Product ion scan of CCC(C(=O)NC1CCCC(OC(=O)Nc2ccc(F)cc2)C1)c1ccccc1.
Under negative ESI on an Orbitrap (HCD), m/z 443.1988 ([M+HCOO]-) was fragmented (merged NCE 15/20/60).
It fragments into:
41.9980:0.10 CNO-
117.0705:0.04 C9H9-
140.0712:0.09 C7H10NO2-
260.1649:1.00 C16H22NO2-
397.1930:0.06 C23H26FN2O3-
